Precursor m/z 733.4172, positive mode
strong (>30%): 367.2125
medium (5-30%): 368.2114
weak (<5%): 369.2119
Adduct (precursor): [2M+H]+. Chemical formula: C21H26N4O2. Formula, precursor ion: C42H53N8O4+. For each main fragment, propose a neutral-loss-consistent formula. 367.2125 C21H27N4O2+. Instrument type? Bruker timsTOF Pro 2. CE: 20 eV. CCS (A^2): 268.7.
